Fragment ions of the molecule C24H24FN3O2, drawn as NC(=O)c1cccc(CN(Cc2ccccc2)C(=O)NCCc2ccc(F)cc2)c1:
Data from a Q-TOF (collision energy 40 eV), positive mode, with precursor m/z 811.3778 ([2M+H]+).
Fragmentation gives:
high, 30-100%: [406.1924 267.1131 91.0542]
low, 0-5%: [134.0599]
